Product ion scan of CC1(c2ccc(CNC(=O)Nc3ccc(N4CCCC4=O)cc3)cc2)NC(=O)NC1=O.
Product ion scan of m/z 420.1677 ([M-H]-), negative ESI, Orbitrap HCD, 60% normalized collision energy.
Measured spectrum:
41.9981:100 132.0813:10 175.0870:61 218.0929:35
